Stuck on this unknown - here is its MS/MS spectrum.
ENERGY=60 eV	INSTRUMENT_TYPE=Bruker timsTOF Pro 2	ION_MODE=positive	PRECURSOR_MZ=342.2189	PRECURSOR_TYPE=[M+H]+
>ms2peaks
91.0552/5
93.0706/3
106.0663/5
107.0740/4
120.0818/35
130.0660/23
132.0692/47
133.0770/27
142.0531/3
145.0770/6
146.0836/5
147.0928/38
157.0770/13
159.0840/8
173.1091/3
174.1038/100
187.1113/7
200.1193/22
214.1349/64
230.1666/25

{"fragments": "230.1666 C14H20N3+; 214.1349 C13H16N3+; 200.1193 C12H14N3+; 174.1038 C10H12N3+; 157.0770 C10H9N2+", "formula": "C20H27N3O2", "rdbe": "9", "groups": "amide; benzene ring; pyrazole", "smiles": "Cc1cccc(-n2nc(C(C)(C)C)cc2NC(=O)C2CCOCC2)c1"}
